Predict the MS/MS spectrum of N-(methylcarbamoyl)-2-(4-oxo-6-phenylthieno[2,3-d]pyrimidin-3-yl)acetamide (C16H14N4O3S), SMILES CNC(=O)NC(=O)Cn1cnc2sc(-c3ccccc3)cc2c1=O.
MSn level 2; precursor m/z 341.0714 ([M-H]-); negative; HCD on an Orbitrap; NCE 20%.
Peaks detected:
masses = [284.049,41.998,341.070,200.017,227.028,241.043,99.019,83.024]
heights = [100,68,35,34,21,6,4,2]
